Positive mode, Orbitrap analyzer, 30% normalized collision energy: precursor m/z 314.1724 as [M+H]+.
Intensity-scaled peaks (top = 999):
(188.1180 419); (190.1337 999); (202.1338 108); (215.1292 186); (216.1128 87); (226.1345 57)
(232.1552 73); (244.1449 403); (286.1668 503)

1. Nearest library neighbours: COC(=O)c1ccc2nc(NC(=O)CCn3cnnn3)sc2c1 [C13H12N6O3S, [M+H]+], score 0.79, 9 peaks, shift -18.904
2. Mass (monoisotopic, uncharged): 313.1651
3. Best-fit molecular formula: C15H19N7O
4. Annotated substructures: amide, benzene ring, imidazole
5. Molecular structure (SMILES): CC(C)c1nc2cc(NC(=O)CCn3cnnn3)ccc2n1C
